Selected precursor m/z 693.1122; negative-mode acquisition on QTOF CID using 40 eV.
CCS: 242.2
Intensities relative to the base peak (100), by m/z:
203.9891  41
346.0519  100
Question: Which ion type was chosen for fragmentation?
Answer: [2M-H]-
Question: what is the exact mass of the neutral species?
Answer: 347.0594
Question: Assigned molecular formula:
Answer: C14H18ClNO5S
Question: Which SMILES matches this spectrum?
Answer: Cc1ccc(S(=O)(=O)NCC2(C(=O)O)CCOCC2)cc1Cl
